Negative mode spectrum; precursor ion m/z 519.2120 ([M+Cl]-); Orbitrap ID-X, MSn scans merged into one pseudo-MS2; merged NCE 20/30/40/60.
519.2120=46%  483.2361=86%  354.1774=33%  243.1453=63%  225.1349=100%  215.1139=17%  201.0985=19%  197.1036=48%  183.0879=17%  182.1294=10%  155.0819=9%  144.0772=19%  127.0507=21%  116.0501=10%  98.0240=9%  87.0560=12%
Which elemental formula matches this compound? C24H32N6O5
Major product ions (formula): 483.2361 C24H31N6O5-; 354.1774 C15H24N5O5-; 116.0501 C8H6N-
Neutral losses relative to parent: ClH (hydrogen chloride) to 483.2361
Molecule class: Carboxylic acids and derivatives
NPClassifier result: Amino acids and Peptides > Oligopeptides
Annotated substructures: lactam; benzene ring; indole
Proper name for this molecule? Segetalin b
Structure, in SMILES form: CC1NC(=O)C(Cc2c[nH]c3ccccc23)NC(=O)C(C)NC(=O)C(C(C)C)NC(=O)CNC1=O
Has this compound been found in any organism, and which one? Gypsophila vaccaria
